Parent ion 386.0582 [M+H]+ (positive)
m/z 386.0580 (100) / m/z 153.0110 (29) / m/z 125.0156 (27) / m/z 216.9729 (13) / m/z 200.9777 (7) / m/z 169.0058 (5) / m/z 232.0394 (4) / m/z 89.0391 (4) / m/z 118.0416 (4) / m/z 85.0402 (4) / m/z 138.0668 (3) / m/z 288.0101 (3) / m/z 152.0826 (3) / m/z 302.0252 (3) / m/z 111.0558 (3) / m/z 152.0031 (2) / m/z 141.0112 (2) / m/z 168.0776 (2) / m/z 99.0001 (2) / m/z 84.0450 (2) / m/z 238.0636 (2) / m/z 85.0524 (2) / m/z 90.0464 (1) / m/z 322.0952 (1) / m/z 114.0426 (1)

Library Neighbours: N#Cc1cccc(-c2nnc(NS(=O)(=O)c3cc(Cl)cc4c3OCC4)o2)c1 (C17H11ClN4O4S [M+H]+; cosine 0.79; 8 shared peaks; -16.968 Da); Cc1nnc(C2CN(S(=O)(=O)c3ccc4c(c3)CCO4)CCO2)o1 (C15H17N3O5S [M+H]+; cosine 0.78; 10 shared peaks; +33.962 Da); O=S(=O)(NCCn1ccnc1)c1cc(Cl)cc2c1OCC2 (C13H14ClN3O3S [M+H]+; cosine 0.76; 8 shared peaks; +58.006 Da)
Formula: C15H16ClN3O5S
Smiles: Cc1nnc(C2CN(S(=O)(=O)c3cc(Cl)cc4c3OCC4)CCO2)o1
Instrument: Bruker timsTOF Pro 2
Collision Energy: stepped 20/40/60 eV
Ccs: 181.3
